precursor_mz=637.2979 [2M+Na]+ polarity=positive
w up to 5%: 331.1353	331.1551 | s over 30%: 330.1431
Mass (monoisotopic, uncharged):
307.1532
What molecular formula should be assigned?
C15H21N3O4
MS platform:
Bruker timsTOF Pro 2
Which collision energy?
40 eV
CCS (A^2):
246.3
